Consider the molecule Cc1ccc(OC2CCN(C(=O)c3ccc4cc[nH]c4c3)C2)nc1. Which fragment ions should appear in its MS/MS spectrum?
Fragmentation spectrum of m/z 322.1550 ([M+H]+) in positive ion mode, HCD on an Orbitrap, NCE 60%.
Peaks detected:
144.0448 100 C9H6NO+
144.0557 14
134.0604 11 C8H8NO+
116.0498 11 C8H6N+
96.0445 4 C5H6NO+
110.0603 3 C6H8NO+
